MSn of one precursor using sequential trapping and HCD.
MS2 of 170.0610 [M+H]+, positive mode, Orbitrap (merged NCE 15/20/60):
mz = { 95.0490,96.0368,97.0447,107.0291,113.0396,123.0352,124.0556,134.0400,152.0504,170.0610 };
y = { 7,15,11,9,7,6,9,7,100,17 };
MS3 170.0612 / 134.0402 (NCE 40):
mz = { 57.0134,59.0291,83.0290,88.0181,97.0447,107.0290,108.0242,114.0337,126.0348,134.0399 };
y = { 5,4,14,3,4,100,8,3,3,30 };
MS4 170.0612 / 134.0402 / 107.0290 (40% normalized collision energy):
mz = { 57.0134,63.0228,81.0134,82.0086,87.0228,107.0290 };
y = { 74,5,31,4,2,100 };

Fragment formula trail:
C8H9FNO2+, minus H4O2 gives C8H5FN+, minus CHN gives C7H4F+
formula: C8H8FNO2
smiles: CNc1ccc(F)cc1C(=O)O
name: 5-fluoro-2-(methylamino)benzoic acid
